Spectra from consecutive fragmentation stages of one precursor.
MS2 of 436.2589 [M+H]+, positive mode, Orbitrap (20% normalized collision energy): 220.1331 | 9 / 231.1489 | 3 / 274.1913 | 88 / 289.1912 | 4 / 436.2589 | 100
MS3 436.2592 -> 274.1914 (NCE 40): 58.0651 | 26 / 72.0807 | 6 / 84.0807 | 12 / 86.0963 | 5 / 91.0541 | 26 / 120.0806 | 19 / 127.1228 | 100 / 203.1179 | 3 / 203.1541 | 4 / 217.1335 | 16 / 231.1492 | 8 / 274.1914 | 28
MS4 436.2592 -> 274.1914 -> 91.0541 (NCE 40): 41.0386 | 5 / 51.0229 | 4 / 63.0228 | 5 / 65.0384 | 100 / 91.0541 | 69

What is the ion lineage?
C26H34N3O3+ -(C10H10O2)-> C16H24N3O+ -(C9H17N3O)-> C7H7+
FORMULA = C26H33N3O3
SMILES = COc1ccccc1CCC(=O)N1CCCN(C2CCN(Cc3ccccc3)C2=O)CC1
NAME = 1-BENZYL-3-{4-[3-(2-METHOXYPHENYL)PROPANOYL]-1,4-DIAZEPAN-1-YL}PYRROLIDIN-2-ONE
